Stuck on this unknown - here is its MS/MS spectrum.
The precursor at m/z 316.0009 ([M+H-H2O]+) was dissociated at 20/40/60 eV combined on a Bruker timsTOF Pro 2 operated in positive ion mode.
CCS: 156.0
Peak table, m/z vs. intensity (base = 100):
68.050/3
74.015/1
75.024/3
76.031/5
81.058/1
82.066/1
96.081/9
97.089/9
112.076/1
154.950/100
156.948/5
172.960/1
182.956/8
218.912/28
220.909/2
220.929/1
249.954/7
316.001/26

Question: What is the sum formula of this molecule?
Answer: C12H16BrNO3S
Question: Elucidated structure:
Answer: CN(CC1(CO)CC1)S(=O)(=O)c1cccc(Br)c1
